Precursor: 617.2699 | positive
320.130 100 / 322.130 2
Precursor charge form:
[2M+Na]+
Monoisotopic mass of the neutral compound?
297.1399
State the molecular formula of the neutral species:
C15H23NO3S
For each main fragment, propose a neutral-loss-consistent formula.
320.130 C15H23NNaO3S+
Instrument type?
Bruker timsTOF Pro 2
Energy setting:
20 eV
Collision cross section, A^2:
259.5
